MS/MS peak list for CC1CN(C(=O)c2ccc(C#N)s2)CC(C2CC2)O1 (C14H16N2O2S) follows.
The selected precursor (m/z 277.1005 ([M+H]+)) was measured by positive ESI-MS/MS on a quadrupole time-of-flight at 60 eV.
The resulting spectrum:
≤ 5 %: 77.0400 [C6H5+]. 5–30 %: 64.0184 [C4H2N+] 122.0066 [C6H4NS+]. > 30 %: 107.9905 [C5H2NS+] 135.9854 [C6H2NOS+].
CCS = 167.0
